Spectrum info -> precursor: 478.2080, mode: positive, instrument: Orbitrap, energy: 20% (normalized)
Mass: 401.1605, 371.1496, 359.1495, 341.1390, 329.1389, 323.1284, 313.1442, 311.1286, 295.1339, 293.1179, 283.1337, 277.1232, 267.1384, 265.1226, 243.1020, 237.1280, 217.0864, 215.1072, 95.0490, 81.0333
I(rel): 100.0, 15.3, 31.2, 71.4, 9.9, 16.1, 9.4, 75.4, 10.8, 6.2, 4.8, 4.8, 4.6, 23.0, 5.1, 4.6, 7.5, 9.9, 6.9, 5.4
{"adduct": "[M+NH4]+", "neutral_mass": "460.1733", "formula": "C24H28O9", "np_class": "Terpenoids; Diterpenoids", "name": "Teucryeminone", "smiles": "CC(=O)OCC12C(=O)CC(C)C3(CC(c4ccoc4)OC3=O)C1CCC(OC(C)=O)C21CO1"}
